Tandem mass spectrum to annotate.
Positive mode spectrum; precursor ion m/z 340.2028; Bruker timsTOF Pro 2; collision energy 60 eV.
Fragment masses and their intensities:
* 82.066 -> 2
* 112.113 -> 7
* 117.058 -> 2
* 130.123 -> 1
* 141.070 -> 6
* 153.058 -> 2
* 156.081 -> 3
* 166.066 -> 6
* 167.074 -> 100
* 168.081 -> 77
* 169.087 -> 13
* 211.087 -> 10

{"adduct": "[M+H]+", "formula": "C20H25N3O2", "smiles": "CC1CN(C(=O)NCc2cccc(-c3ccccn3)c2)CC(C)(C)O1"}
